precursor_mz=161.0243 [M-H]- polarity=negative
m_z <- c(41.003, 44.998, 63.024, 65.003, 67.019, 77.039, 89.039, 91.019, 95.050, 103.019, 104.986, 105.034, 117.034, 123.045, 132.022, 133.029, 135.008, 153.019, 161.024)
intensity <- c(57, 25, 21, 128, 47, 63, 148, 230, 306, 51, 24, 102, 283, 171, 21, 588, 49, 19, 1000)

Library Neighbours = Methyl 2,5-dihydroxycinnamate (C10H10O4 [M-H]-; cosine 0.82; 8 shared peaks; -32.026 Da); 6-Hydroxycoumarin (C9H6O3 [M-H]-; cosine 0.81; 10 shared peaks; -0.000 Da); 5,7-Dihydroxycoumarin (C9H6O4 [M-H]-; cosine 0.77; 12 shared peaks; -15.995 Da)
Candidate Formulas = C7H8F2S (+0.6 ppm), C9H6O3 (-0.7 ppm), C4H7ClN4O (+4.6 ppm)
Formula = C9H6O3
Fragments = 133.029 C8H5O2-; 117.034 C8H5O-
Class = Organoheterocyclic compounds > Benzopyrans > 1-benzopyrans
Np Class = Polyketides; Chromanes; Chromones
Smiles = O=c1ccoc2cc(O)ccc12
Name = 7-Hydroxy-4-benzopyrone
Reported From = Phlojodicarpus villosus
Instrument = Orbitrap ID-X
Collision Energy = 45% (normalized)
